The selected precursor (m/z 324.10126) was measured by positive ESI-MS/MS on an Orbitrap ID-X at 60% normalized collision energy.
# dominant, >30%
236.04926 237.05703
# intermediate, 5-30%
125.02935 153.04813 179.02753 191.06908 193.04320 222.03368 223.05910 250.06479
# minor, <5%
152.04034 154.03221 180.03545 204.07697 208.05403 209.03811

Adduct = [M+H]+
Neutral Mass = 323.0940
Precursor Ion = C14H18N3O4S+
Fragments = 250.06479 C11H12N3O2S+, 236.04926 C10H10N3O2S+, 222.03368 C9H8N3O2S+, 204.07697 C10H10N3O2+
Formula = C14H17N3O4S
Rdbe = 8
Groups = ester, thioether, pyridine, pyrimidine
Smiles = CCOC(=O)CSc1c(C)cnc2c1c(=O)n(C)c(=O)n2C
